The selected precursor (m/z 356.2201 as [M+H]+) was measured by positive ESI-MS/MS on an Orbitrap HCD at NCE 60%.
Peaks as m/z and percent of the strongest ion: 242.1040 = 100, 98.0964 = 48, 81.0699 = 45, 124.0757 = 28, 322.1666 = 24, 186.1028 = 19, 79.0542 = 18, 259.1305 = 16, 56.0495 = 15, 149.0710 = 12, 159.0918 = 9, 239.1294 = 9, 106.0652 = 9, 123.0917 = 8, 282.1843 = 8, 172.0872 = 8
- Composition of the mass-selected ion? C18H26N7O+
- MS2 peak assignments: 242.1040 C12H12N5O+; 98.0964 C6H12N+; 81.0699 C6H9+
- Going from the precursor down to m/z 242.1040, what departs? C6H14N2
- What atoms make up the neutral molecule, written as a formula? C18H25N7O
- SMILES: Cc1ccc(Nc2cc(NC3CCCCC3N)nnc2C(N)=O)nc1C
